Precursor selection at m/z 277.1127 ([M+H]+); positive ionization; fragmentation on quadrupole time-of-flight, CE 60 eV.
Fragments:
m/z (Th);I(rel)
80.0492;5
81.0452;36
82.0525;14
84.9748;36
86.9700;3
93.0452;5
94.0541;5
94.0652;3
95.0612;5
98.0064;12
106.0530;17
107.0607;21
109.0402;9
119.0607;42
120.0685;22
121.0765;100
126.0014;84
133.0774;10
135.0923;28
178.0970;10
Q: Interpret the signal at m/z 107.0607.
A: C6H7N2+
Q: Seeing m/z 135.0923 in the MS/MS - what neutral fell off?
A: C5H6N2OS
Q: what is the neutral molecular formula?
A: C13H16N4OS
Q: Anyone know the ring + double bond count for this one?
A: 8
Q: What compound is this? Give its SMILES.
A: C1Cn2ccnc2CC1CNC(=O)c1csnc1C
Q: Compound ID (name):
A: N-({5H,6H,7H,8H-imidazo[1,2-a]pyridin-7-yl}methyl)-3-methyl-1,2-thiazole-4-carboxamide
